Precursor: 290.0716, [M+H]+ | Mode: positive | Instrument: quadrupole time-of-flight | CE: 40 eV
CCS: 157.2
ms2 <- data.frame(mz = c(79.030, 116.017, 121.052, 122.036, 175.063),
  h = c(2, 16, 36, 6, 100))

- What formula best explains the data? C12H11N5O2S
- Enter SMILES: Cc1csc(=O)n1CCc1nc(-c2cnccn2)no1
